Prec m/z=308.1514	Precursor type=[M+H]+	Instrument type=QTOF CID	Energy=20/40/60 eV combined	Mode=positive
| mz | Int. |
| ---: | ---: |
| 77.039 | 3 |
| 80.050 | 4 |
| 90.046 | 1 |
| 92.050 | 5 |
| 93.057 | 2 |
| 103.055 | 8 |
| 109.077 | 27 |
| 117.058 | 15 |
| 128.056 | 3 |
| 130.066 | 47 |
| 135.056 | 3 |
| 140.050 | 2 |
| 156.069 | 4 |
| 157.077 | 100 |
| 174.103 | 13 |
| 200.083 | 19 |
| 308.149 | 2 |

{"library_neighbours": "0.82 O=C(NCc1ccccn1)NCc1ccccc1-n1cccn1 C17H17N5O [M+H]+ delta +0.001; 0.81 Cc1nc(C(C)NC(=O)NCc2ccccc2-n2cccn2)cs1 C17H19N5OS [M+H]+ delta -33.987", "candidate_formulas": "C14H18FN5O2 (-1.1 ppm), C17H17N5O (+2.6 ppm), C11H19F2N5O3 (-4.8 ppm), C14H23F2NO2S (+7.7 ppm); 24 CHNOPSFCl formulas within 10 ppm", "formula": "C17H17N5O", "smiles": "O=C(NCc1cccnc1)NCc1ccccc1-n1cccn1"}
